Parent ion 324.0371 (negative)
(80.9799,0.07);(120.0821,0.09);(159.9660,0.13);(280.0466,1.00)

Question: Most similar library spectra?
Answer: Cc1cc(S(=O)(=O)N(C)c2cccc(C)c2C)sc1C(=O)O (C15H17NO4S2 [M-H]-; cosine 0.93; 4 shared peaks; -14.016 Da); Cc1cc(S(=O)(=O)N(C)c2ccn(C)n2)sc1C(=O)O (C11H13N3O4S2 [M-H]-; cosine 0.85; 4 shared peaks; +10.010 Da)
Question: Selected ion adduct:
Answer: [M-H]-
Question: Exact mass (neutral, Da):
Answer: 325.0442
Question: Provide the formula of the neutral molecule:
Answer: C14H15NO4S2
Question: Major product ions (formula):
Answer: 280.0466 C13H14NO2S2-; 159.9660 C5H4O2S2-; 120.0821 C8H10N-; 80.9799 C4HS-
Question: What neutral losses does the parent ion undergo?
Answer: CO2 (carbon dioxide) to 280.0466
Question: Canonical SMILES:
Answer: C(C)N(c1ccccc1)S(=O)(=O)c1cc(C)c(C(=O)O)s1
Question: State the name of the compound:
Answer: 5-[ethyl(phenyl)sulfamoyl]-3-methylthiophene-2-carboxylic acid
Question: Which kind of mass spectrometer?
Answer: Bruker timsTOF Pro 2
Question: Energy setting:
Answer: stepped 20/40/60 eV
Question: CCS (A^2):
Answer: 182.7
